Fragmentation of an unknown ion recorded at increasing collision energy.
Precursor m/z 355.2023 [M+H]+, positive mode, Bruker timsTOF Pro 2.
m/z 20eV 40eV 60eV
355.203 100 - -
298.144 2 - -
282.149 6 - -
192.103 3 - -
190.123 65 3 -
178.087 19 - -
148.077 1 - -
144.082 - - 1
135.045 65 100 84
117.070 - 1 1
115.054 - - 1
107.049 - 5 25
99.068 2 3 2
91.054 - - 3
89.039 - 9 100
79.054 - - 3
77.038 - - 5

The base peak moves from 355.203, C21H27N2O3+, at the lowest energy to 89.039, C7H5+, at the highest.
FRAGMENTS: 190.123 C12H16NO+, 178.087 C10H12NO2+, 135.045 C8H7O2+, 107.049 C7H7O+, 89.039 C7H5+
FORMULA: C21H26N2O3
SMILES: C(C1OCCN(C)C1c1ccccc1)N(C)C(=O)c1cccc(CO)c1
NAME: 3-(hydroxymethyl)-N-methyl-N-{[(2S,3S)-4-methyl-3-phenylmorpholin-2-yl]methyl}benzamide
